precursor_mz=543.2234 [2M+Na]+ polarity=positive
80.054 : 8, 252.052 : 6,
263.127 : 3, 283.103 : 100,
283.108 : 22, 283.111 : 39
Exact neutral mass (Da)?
260.1161
Which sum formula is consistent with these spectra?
C14H16N2O3
Instrument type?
Bruker timsTOF Pro 2
Which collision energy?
40 eV
CCS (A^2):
222.2
